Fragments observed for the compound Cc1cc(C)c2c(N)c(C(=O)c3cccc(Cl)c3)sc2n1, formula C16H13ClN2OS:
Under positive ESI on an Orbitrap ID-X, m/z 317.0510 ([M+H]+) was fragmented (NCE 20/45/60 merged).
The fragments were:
**major, 30-100%** 317.0509 [C16H14ClN2OS+]
**moderate, 5-30%** 138.9944 [C7H4ClO+]	162.0245 [C8H6N2S+]	163.0324 [C8H7N2S+]	177.0481 [C9H9N2S+]	266.0510 [C15H10N2OS+]	281.0746 [C16H13N2OS+]
**minor, 0-5%** 118.0524	139.0057	150.0371	178.0560 [C9H10N2S+]	280.0667 [C16H12N2OS+]
